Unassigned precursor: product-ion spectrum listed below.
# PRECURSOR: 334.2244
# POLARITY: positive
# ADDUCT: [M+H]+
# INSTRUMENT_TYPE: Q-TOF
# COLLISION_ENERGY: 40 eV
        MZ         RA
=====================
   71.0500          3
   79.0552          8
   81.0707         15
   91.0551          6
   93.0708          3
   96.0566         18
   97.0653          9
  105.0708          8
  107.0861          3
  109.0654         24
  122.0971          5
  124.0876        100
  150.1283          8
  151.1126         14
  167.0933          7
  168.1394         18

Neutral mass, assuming [M+H]+: 334.2244 - 1.0073 = 333.2171 Da.
Searched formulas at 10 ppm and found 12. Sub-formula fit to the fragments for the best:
C14H28FN5O3 -1.5 ppm, 92%
C17H27N5O2 +1.9 ppm, 100%
C15H32N3O3P -3.0 ppm, 92%
The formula C17H27N5O2 best accounts for the observed fragments, at +1.9 ppm and RDBE 7.
Fragment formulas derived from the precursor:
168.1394 C10H18NO+, loss of C7H10N4O
151.1126 C10H15O+, loss of C7H13N5O
124.0876 C6H10N3+, loss of C11H18N2O2
109.0654 C7H9O+, loss of C10H19N5O
97.0653 C6H9O+, loss of C11H19N5O
96.0566 C4H6N3+, loss of C13H22N2O2
81.0707 C6H9+, loss of C11H19N5O2
Substructures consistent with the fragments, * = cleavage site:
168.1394 *N1CC2(CCC2)C1C1CCCO1
151.1126 *CC1(C(*)C2CCCO2)CCC1
124.0876 *Cc1nn(CC)nc1C
We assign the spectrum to N-[(2-ethyl-5-methyl-2H-1,2,3-triazol-4-yl)methyl]-1-(oxolan-2-yl)-2-azaspiro[3.3]heptane-2-carboxamide, formula C17H27N5O2, SMILES Cc1nn(CC)nc1CNC(=O)N1CC2(CCC2)C1C1CCCO1.
